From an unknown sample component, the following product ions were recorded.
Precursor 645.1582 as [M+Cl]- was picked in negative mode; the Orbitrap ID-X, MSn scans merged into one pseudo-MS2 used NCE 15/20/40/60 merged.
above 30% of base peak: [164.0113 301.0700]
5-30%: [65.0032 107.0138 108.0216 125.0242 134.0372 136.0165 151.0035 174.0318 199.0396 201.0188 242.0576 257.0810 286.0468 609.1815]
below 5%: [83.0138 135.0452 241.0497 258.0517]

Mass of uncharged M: 610.1898. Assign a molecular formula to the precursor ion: C28H34ClO15-. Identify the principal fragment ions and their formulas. 609.1815 C28H33O15-; 242.0576 C14H10O4-; 164.0113 C8H4O4-; 151.0035 C7H3O4-; 108.0216 C6H4O2-. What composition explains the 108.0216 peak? C6H4O2-. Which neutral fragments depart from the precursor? ClH (hydrogen chloride) to 609.1815. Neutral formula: C28H34O15. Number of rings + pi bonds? 12. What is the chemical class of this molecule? Flavonoids / Flavonoid glycosides. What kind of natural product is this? Shikimates and Phenylpropanoids / Flavonoids / Flavanones. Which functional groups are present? ketone; phenol; alcohol; methoxy; glycoside; benzene ring. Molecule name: hesperidin. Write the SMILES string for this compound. COc1ccc(C2CC(=O)c3c(O)cc(OC4OC(COC5OC(C)C(O)C(O)C5O)C(O)C(O)C4O)cc3O2)cc1O. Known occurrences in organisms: Citrus reticulata, Citrus deliciosa, among others.
